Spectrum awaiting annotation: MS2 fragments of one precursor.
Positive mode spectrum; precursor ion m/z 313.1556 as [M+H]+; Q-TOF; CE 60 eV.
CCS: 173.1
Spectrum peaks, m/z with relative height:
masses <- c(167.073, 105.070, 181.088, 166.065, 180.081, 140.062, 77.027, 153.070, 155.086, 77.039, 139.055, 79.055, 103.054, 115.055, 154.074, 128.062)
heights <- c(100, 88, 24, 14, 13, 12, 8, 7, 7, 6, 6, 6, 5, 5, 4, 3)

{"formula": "C18H20N2O3", "smiles": "Cc1ccccc1CC(C)N(C)C(=O)c1ccnc(C(=O)O)c1"}
